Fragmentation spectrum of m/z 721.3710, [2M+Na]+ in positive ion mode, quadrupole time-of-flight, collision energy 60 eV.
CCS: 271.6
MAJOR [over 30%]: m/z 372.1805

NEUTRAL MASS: 349.1903
FORMULA: C20H23N5O
FRAGMENTS: 372.1805 C20H23N5NaO+
